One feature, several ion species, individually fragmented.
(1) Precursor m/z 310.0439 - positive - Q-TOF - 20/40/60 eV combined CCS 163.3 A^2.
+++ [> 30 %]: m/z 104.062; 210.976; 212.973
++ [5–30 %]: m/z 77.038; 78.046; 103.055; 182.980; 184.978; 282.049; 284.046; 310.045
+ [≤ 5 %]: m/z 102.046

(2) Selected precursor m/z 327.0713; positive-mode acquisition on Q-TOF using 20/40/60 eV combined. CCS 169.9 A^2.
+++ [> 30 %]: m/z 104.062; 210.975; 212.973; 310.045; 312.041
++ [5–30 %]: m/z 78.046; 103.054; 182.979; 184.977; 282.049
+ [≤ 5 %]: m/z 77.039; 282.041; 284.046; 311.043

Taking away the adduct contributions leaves 326.0632 from 310.0439 as [M+H-NH3]+; 326.0640 from 327.0713 as [M+H]+.
Which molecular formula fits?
C14H19BrN2O2
Annotate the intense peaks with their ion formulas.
from the [M+H]+ precursor, 310.045 C14H17BrNO2+, 210.975 C9H8BrO+, 182.979 C8H8Br+, 104.062 C8H8+, 103.054 C8H7+
What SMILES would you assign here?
Cc1cc(C(=O)NCC(C)(C)C(N)=O)c(C)cc1Br
